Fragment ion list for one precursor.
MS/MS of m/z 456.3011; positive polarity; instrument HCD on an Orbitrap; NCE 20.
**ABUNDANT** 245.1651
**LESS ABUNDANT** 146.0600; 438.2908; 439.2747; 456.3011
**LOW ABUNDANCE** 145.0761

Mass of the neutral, [M+H]+ basis: 456.3011 - 1.0073 = 455.2938 Da
Only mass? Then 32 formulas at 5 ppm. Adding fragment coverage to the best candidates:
C30H37N3O +0.4 ppm, 100%
C20H35F2N9O +1.2 ppm, 100%
C22H41N5O3S +1.8 ppm, 100%
Fragment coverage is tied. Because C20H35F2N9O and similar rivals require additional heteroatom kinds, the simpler C30H37N3O is chosen (+0.4 ppm; RDBE 14).
Peak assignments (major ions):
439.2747 C30H35N2O+, loss of ammonia (H3N)
438.2908 C30H36N3+, loss of water (H2O)
245.1651 C15H21N2O+, loss of C15H17N
146.0600 C9H8NO+, loss of C21H30N2
145.0761 C9H9N2+, loss of C21H29NO
The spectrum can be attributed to (1R,2R)-2-PCCA, C30H37N3O, c1(N(CC(N)C(C)CC)C(=O)C2CC2c2ccccn2)ccc(-c2ccc(CCC)cc2)cc1.
